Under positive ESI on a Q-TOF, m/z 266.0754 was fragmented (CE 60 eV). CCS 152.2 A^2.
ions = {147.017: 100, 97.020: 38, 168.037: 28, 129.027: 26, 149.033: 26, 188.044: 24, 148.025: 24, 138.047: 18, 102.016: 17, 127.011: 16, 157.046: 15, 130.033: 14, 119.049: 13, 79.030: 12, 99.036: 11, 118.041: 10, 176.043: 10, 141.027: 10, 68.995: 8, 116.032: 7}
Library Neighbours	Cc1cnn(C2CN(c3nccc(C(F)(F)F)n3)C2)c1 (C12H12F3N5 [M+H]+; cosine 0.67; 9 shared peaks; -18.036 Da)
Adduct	[M+H]+
Formula	C9H10F3N3O3
Smiles	COC(=O)C(CO)Nc1nccc(C(F)(F)F)n1
